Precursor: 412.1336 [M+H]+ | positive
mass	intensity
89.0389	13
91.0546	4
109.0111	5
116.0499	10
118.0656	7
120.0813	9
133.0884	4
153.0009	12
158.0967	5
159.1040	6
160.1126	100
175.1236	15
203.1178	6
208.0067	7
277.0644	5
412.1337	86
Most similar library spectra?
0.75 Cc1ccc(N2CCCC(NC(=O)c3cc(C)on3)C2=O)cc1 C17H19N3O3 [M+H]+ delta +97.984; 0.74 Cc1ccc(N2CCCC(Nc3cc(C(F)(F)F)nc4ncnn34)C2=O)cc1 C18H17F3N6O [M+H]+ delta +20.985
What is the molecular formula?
C21H21N3O4S
Structure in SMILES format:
Cc1ccc(N2CCCC(NS(=O)(=O)c3ccccc3-c3ccno3)C2=O)cc1
Which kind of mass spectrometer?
Bruker timsTOF Pro 2
Which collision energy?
20/40/60 eV combined
CCS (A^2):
193.5
